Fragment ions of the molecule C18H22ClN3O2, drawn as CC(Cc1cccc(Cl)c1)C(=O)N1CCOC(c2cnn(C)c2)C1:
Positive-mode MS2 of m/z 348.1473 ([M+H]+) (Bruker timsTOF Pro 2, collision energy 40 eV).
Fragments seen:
m/z: 168.114,153.047,125.072,125.016,86.060,83.061
Abundance: 15,11,4,100,24,11
assignment: C8H14N3O+,C9H10Cl+,C6H9N2O+,C7H6Cl+,C4H8NO+,C4H7N2+
